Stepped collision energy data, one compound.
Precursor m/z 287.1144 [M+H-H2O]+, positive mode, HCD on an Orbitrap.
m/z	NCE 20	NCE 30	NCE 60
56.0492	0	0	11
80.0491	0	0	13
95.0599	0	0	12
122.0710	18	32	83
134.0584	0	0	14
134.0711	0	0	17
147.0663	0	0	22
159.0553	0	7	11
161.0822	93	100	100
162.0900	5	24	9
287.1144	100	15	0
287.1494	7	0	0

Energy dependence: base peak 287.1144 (C14H15N4O3+) at low CE -> 161.0822 (C8H9N4+) at high CE.
Which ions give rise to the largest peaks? 162.0900 C8H10N4+, 161.0822 C8H9N4+, 147.0663 C7H7N4+, 122.0710 C6H8N3+, 56.0492 C3H6N+. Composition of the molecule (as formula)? C14H16N4O4. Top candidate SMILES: Cc1cc(=O)c(OCC(=O)NCCNc2ncccn2)co1.
